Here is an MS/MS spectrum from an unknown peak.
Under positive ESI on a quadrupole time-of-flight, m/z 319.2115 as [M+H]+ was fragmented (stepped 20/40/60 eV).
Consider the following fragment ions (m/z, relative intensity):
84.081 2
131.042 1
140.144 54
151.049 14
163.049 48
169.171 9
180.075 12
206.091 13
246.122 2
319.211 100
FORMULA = C15H25F3N4
SMILES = CC1(C)CC(NCc2nccn2CC(F)(F)F)CC(C)(C)N1
